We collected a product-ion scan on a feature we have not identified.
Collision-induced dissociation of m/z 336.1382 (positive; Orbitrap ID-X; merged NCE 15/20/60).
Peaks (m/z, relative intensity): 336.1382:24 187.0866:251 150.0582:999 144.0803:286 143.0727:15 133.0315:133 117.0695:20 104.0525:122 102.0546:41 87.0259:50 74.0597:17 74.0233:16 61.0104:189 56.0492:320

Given [M+H]+, one obtains M = 336.1382 - 1.0073 = 335.1309 Da.
30 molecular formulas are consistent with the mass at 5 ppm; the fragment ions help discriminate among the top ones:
C8H23ClFN7O2S +0.8 ppm, 88%
C16H21N3O3S +1.7 ppm, 100%
C10H22N7O2PS +4.8 ppm, 100%
Parsimony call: C16H21N3O3S (+1.7 ppm, RDBE 8) beats C10H22N7O2PS, which covers the fragments equally but needs more heteroatom kinds.
Peak-by-peak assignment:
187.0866 C11H11N2O+, loss of C5H11NO2S
150.0582 C5H12NO2S+, loss of C11H10N2O
144.0803 C10H10N+, loss of C6H12N2O3S
133.0315 C5H9O2S+, loss of C11H13N3O
104.0525 C4H10NS+, loss of C12H12N2O3
61.0104 C2H5S+, loss of C14H17N3O3
56.0492 C3H6N+, loss of C13H16N2O3S
Substructure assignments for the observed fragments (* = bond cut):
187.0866 *C(=O)NCCc1c[nH]c2ccccc12
150.0582 *NC(CCSC)C(=O)O
144.0803 *CCc1c[nH]c2ccccc12
133.0315 *C(CCSC)C(=O)O
Taken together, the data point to CSCCC(NC(=O)NCCc1c[nH]c2ccccc12)C(=O)O (C16H21N3O3S).
Based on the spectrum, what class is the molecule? Organic acids and derivatives > Carboxylic acids and derivatives
